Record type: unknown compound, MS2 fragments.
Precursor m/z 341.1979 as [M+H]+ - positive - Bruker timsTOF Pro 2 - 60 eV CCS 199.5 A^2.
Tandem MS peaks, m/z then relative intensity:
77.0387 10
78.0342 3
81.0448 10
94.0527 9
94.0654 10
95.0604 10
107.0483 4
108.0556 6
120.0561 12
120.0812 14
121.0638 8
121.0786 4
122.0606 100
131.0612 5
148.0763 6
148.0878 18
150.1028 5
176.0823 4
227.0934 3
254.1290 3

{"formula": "C19H24N4O2", "smiles": "Cc1cc(OC(C)C)ccc1NC(=O)c1ccc(N2CCCC2)nn1"}
